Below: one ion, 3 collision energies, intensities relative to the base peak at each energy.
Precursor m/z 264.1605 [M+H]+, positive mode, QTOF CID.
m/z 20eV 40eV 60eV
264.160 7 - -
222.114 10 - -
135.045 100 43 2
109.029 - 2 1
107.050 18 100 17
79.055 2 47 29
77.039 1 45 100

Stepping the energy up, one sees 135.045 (C8H7O2+) lose its lead to 77.039 (C6H5+).
Question: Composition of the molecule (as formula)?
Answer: C15H21NO3
Question: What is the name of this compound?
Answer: 2-cyclopropyl-N-[(1s,3s)-3-(propan-2-yloxy)cyclobutyl]furan-3-carboxamide
Question: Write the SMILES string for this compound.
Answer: CC(C)OC1CC(NC(=O)c2ccoc2C2CC2)C1
